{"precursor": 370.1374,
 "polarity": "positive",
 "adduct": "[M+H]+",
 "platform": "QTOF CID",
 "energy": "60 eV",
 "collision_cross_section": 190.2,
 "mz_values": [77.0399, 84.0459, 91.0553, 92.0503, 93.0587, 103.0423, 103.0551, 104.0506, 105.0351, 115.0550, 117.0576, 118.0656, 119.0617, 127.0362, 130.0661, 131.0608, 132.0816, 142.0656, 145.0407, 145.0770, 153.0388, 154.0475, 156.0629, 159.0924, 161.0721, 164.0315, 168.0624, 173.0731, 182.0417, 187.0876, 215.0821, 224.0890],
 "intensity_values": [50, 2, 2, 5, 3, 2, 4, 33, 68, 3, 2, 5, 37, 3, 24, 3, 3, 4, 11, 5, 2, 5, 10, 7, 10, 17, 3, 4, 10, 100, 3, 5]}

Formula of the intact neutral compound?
C20H17F2N3O2
Translate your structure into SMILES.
O=C(CCCc1nnc(-c2ccccc2)o1)N1CCc2c(F)cc(F)cc21
Which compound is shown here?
1-(4,6-difluoro-2,3-dihydro-1H-indol-1-yl)-4-(5-phenyl-1,3,4-oxadiazol-2-yl)butan-1-one
